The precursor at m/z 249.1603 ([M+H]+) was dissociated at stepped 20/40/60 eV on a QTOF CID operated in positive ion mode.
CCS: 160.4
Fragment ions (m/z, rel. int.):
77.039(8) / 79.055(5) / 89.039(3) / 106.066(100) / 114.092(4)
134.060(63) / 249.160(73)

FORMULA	C14H20N2O2
SMILES	CC1COCCN(Cc2ccc(C(N)=O)cc2)C1
